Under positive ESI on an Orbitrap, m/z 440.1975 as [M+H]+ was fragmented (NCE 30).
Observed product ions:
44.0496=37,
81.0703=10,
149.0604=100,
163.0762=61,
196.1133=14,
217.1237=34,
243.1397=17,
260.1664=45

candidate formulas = C24H26FN3O4 (-1.2 ppm), C18H31ClFN3O6 (+3.8 ppm), C25H22FN7 (-4.2 ppm), C16H33ClF3N3O3S (+4.3 ppm); 76 CHNOPSFCl formulas within 5 ppm
formula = C24H26FN3O4
groups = amide, urea, benzene ring, aryl fluoride
smiles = C(N)(=O)c1cc(NC(=O)N2CC3(CCCC3)c3cc4c(cc3C2C)OCCO4)ccc1F
